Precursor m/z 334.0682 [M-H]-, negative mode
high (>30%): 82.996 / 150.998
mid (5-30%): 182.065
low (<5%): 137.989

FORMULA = C15H17N3O2S2
RDBE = 9
SMILES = CC1CCCN1C(=O)Cc1csc(NC(=O)c2cccs2)n1
INSTRUMENT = Bruker timsTOF Pro 2
COLLISION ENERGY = 60 eV
CCS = 182.0
